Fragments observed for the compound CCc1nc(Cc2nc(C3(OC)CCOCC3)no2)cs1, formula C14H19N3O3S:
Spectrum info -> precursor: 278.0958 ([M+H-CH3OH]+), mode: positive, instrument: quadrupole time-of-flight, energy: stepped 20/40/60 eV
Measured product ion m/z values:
{"mz": [70.9958, 126.0377, 165.0485, 191.0639, 220.0905, 248.0860, 278.0968],
 "RelativeIntensity": [18, 55, 9, 10, 7, 100, 10],
 "label": ["", "C6H8NS+", "", "", "C11H14N3S+", "C12H14N3OS+", "C13H16N3O2S+"]}
